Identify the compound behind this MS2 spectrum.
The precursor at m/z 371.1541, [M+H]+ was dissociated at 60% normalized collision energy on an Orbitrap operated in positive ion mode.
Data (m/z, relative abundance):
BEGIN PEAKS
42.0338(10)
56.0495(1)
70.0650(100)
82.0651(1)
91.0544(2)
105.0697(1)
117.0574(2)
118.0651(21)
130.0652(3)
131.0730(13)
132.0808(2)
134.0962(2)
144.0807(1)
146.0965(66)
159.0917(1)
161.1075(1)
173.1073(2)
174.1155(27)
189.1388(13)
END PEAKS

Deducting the [M+H]+ adduct from the precursor gives 371.1541 - 1.0073 = 370.1468 Da.
Elemental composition C19H22N4O2S (+1.3 ppm, RDBE 11), picked from 42 formulas within 5 ppm.
What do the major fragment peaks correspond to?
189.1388 C12H17N2+, loss of C7H6N2O2S
174.1155 C11H14N2+, loss of C8H9N2O2S
146.0965 C10H12N+, loss of C9H11N3O2S
118.0651 C8H8N+, loss of C11H15N3O2S
70.0650 C4H8N+, loss of C15H15N3O2S
Rough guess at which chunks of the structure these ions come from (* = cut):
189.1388 *CN1CCN(c2ccccc2C)CC1
174.1155 *N1CCN(c2ccccc2C)CC1
Output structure Cc1ccccc1N1CCN(CC2=NS(=O)(=O)c3ccccc3N2)CC1, formula C19H22N4O2S.
